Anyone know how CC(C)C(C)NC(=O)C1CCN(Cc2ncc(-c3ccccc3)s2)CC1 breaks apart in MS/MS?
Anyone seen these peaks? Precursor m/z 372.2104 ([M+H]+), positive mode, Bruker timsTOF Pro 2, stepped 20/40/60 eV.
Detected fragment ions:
(96.081,13); (98.061,5); (103.055,3); (112.076,6); (123.092,2)
(126.092,11); (134.019,6); (147.027,12); (168.139,3); (174.038,52)
(211.182,69); (285.106,13); (372.211,100)
CCS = 199.9
